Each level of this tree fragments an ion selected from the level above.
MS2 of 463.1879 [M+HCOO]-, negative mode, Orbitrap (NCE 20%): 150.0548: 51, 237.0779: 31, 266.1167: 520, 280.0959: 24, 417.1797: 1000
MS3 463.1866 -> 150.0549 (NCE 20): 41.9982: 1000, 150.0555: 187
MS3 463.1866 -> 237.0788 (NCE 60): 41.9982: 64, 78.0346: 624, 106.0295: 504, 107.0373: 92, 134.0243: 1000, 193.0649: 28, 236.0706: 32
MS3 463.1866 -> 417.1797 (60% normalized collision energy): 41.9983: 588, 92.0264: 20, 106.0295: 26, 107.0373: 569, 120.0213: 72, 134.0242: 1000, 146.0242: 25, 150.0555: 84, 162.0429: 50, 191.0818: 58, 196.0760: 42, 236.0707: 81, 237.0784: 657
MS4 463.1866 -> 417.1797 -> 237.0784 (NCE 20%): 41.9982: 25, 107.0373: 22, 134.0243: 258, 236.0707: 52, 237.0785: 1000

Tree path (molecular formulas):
C26H27N2O6- -(C18H19NO4)-> C8H8NO2-
C26H27N2O6- -(C11H16NO4)-> C15H11NO2-
C26H27N2O6- -(CH2O2)-> C25H25N2O4- -(C10H14NO2)-> C15H11NO2-
Based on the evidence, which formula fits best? C25H26N2O4
Identify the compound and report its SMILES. CCOc1ccc(NC(=O)C(Cc2ccccc2)NC(=O)c2ccc(OC)cc2)cc1
